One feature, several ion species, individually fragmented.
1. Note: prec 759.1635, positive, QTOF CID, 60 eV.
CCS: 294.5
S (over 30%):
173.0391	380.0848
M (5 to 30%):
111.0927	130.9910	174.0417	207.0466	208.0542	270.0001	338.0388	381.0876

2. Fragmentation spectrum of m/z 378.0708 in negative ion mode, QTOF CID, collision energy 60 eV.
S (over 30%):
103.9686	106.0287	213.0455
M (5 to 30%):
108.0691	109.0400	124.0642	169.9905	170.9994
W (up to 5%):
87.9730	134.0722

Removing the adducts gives 379.0781 from 759.1635 as [2M+H]+, 379.0781 from 378.0708 as [M-H]-.
Elemental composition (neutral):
C15H17N5O3S2
Assign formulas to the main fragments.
from the [M-H]- precursor, 108.0691 C6H8N2-
Putative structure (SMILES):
COc1cccc(-c2nsc(NS(=O)(=O)c3cn(C(C)C)cn3)n2)c1
